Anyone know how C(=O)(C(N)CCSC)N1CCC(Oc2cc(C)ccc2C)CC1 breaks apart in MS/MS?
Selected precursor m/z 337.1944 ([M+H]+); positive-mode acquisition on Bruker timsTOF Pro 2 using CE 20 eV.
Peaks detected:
84.0816 8% "C5H10N+"
104.0536 66% "C4H10NS+"
206.1545 100% "C13H20NO+"
289.1922 34% "C17H25N2O2+"
320.1691 3% "C18H26NO2S+"
337.1953 44% "C18H29N2O2S+"
